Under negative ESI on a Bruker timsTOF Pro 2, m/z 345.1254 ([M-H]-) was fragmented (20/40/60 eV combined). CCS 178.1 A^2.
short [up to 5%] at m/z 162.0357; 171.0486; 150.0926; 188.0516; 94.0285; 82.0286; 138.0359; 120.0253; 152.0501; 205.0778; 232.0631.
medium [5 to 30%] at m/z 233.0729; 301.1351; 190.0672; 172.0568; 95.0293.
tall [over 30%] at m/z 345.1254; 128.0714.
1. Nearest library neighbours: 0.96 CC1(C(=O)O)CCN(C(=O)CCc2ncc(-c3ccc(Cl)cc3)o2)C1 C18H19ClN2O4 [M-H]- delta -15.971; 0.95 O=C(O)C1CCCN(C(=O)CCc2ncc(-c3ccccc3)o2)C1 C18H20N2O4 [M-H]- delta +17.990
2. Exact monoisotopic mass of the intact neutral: 346.1329
3. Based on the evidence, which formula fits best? C18H19FN2O4
4. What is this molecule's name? 1-{3-[5-(4-fluorophenyl)-1,3-oxazol-2-yl]propanoyl}-3-methylpyrrolidine-3-carboxylic acid
5. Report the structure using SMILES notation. O=C(CCc1ncc(-c2ccc(F)cc2)o1)N1CCC(C)(C(=O)O)C1
